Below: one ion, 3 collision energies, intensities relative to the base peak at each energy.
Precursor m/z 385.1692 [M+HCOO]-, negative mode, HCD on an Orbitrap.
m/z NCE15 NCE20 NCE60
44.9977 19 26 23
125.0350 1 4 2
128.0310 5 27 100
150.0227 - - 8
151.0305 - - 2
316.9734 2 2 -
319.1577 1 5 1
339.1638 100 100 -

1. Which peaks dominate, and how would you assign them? 339.1638 C16H21F2N4O2-
2. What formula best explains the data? C16H22F2N4O2
3. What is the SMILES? CN(C)C(=O)N1CCC(CNC(=O)Nc2c(F)cccc2F)CC1
